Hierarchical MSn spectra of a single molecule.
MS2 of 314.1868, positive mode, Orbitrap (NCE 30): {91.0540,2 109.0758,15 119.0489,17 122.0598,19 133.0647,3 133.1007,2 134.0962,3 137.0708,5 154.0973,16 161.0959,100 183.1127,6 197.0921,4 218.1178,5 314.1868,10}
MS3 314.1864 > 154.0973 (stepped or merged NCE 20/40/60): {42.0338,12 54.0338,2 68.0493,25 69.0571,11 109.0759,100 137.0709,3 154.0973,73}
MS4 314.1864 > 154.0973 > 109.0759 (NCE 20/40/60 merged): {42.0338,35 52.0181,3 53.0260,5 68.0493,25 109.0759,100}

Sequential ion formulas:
C18H24N3O2+ -(C11H12O)-> C7H12N3O+ -(CH3NO)-> C6H9N2+
{"adduct": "[M+H]+", "formula": "C18H23N3O2", "name": "2-(3,5-dimethyl-1H-pyrazol-4-yl)-N-(2,2-dimethyl-3,4-dihydro-2H-1-benzopyran-4-yl)acetamide", "smiles": "Cc1n[nH]c(C)c1CC(=O)NC1CC(C)(C)Oc2ccccc21"}
